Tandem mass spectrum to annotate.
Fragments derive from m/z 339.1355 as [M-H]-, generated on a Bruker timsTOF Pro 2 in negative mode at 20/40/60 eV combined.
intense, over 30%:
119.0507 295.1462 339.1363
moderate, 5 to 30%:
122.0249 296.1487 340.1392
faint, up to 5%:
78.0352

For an [M-H]- ion, the uncharged species has mass 339.1355 + 1.0073 = 340.1428 Da.
Searched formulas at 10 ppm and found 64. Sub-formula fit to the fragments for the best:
C19H20N2O4 +1.4 ppm, 81%
C9H18F2N8O4 +2.6 ppm, 81%
C14H21ClN6O2 +3.9 ppm, 81%
Tie-break: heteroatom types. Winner C19H20N2O4 (+1.4 ppm, RDBE 11); runner-up C9H18F2N8O4 needs more element kinds.
Working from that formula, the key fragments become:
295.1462 C18H19N2O2-, loss of carbon dioxide (CO2)
122.0249 C6H4NO2-, loss of C13H15NO2
119.0507 C8H7O-, loss of C11H12N2O3
78.0352 C5H4N-, loss of C14H15NO4
Bond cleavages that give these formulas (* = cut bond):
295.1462 *c1ccc(C(=O)N2CC(c3ccccc3)OCC2(C)C)cn1
122.0249 *c1ccc(C(=O)O)nc1
78.0352 *c1ccc(*)nc1
The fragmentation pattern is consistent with CC1(C)COC(c2ccccc2)CN1C(=O)c1ccc(C(=O)O)nc1, formula C19H20N2O4.
